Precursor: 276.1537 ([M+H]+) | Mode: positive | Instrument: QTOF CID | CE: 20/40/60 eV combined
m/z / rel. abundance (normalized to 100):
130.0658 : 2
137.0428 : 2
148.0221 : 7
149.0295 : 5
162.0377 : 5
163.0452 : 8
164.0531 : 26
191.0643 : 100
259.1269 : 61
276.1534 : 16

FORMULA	C15H21N3S
GROUPS	primary amine, aniline nitrogen, benzene ring, piperidine, thiazole
SMILES	Cc1cc(C)c2nc(N3CCC(C)(N)CC3)sc2c1
